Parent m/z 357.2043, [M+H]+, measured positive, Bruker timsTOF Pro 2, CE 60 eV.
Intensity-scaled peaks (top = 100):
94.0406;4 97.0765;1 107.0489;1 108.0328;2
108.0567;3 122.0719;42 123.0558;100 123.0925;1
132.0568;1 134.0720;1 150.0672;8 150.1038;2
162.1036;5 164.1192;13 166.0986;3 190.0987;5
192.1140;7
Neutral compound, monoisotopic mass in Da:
356.1961
Precursor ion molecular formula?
C18H25N6O2+
Base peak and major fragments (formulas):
192.1140 C10H14N3O+; 164.1192 C9H14N3+; 150.0672 C7H8N3O+; 123.0558 C6H7N2O+; 122.0719 C6H8N3+
Assignment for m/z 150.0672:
C7H8N3O+
Determine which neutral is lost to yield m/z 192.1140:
C8H11N3O
Which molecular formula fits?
C18H24N6O2
Sum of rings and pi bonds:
10
Substructures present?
amide, aniline nitrogen, morpholine, pyrrolidine, pyrazole, pyrimidine
Identify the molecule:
4-(3-ethyl-1H-pyrazole-5-carbonyl)-2-[2-(pyrrolidin-1-yl)pyrimidin-4-yl]morpholine
Inferred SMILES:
CCc1cc(C(=O)N2CCOC(c3ccnc(N4CCCC4)n3)C2)[nH]n1
